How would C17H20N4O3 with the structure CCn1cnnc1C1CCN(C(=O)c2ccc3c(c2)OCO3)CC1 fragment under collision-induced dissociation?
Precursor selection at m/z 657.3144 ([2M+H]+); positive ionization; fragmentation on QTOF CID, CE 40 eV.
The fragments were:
strong (>30%): 329.161 [C17H21N4O3+]
medium (5-30%): 149.024 [C8H5O3+]
Collision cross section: 250.3
